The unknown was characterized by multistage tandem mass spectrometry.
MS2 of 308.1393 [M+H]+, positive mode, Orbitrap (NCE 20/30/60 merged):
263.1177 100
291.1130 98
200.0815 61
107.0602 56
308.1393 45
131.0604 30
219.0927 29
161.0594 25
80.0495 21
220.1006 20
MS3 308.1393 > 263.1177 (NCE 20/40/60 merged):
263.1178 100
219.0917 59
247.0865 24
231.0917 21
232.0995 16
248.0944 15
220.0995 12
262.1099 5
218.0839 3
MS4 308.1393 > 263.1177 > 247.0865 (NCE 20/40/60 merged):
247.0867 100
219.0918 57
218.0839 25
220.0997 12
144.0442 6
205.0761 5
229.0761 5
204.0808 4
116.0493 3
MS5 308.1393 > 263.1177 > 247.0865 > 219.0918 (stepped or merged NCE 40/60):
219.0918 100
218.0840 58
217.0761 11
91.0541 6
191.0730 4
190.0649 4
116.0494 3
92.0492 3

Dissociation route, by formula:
C18H18N3O2+ -(CH3NO)-> C17H15N2O+ -(CH4)-> C16H11N2O+ -(CO)-> C15H11N2+
{"formula": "C18H17N3O2", "smiles": "COc1ccc(C2Nc3ccccc3NC3=C2C(=O)NC3)cc1"}
